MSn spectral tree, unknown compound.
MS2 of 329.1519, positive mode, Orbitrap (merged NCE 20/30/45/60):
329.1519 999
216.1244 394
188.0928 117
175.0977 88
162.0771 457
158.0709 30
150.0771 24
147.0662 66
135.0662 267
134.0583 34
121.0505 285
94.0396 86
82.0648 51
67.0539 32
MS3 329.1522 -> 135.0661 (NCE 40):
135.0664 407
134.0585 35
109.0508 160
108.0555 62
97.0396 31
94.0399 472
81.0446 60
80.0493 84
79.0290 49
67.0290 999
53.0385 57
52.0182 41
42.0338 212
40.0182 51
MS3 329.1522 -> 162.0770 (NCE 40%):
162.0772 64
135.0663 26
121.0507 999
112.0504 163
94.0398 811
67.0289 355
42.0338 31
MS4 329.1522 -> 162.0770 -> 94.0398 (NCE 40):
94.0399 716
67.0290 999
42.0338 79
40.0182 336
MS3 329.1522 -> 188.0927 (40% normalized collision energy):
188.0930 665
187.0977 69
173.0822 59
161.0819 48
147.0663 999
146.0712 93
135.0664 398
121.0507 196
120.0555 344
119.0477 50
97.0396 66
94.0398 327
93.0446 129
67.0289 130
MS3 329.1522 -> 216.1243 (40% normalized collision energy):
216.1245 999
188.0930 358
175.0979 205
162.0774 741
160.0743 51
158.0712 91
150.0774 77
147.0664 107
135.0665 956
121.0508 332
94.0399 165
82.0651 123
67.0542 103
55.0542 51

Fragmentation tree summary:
C16H18FN6O+ -(C10H11FN2O)-> C6H7N4+
C16H18FN6O+ -(C9H10FNO)-> C7H8N5+
C16H18FN6O+ -(C7H8FNO)-> C9H10N5+
C16H18FN6O+ -(C5H4FNO)-> C11H14N5+
1. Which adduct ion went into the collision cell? [M+H]+
2. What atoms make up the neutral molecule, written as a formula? C16H17FN6O
3. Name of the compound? 5-fluoro-2-[(1-{3-methyl-[1,2,4]triazolo[4,3-a]pyrazin-8-yl}pyrrolidin-3-yl)methoxy]pyridine
4. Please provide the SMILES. Cc1nnc2c(N3CCC(COc4ccc(F)cn4)C3)nccn12
